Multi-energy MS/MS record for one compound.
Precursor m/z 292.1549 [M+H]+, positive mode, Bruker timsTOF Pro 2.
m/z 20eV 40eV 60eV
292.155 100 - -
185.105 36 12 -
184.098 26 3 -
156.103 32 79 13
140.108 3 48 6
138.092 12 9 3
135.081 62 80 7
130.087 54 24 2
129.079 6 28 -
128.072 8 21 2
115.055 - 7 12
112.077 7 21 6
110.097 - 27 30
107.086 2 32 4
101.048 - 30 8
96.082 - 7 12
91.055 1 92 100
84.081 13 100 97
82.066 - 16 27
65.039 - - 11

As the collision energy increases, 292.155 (C16H22NO4+) gives way to 91.055 (C7H7+) as the dominant ion.
- Major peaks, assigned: 185.105 C9H15NO3+; 184.098 C9H14NO3+; 156.103 C8H14NO2+; 140.108 C8H14NO+; 138.092 C8H12NO+; 135.081 C9H11O+; 130.087 C6H12NO2+; 129.079 C6H11NO2+
- What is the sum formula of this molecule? C16H21NO4
- Inferred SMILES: Cc1cccc(OC(C)C(=O)N2CCC(C)(C(=O)O)C2)c1
- What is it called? 3-methyl-1-[2-(3-methylphenoxy)propanoyl]pyrrolidine-3-carboxylic acid
